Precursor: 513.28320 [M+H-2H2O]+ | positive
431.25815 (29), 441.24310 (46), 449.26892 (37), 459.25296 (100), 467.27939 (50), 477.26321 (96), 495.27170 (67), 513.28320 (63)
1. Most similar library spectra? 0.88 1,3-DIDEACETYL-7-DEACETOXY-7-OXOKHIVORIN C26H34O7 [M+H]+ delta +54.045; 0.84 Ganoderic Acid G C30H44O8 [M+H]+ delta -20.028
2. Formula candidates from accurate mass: C32H41FN4OS (-2.7 ppm), C30H44O9 (-2.7 ppm), C18H44N8O9S (+3.4 ppm); 138 CHNOPSFCl formulas within 5 ppm
3. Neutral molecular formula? C30H44O9
4. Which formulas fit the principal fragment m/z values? 477.26321 C30H37O5+, 467.27939 C29H39O5+, 449.26892 C29H37O4+
5. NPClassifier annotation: Terpenoids > Triterpenoids
6. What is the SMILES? CC(CC(=O)CC(C)(O)C1CC(=O)C2(C)C3=C(C(=O)C(O)C12C)C1(C)CCC(O)C(C)(C)C1CC3O)C(=O)O
7. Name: 20-Hydroxylganoderic acid G
8. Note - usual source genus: Ganoderma
9. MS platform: Orbitrap ID-X
10. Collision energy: NCE 20
